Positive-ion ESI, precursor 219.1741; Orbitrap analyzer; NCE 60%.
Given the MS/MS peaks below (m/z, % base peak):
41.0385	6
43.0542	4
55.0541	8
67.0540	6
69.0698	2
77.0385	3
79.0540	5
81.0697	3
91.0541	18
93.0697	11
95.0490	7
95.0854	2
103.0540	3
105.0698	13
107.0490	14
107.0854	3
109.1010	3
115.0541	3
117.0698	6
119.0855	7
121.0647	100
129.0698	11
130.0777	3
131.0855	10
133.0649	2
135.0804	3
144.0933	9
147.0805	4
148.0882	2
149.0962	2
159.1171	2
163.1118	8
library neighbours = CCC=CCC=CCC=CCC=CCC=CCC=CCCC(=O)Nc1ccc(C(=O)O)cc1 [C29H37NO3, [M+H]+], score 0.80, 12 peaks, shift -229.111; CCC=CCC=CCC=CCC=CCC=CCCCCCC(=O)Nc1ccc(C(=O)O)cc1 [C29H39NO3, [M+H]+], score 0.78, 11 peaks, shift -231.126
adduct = [M+H]+
neutral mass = 218.1671
formula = C15H22O
precursor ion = C15H23O+
fragments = 144.0933 C11H12+, 131.0855 C10H11+, 129.0698 C10H9+, 121.0647 C8H9O+, 107.0490 C7H7O+, 105.0698 C8H9+, 93.0697 C7H9+, 91.0541 C7H7+
np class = Terpenoids; Sesquiterpenoids; Aristolane sesquiterpenoids
smiles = CC1CCCC2=CC(=O)C3C(C3(C)C)C21C
name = Aristolone
reported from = Laurencia similis, Cyperus rotundus, Axinyssa isabela and others
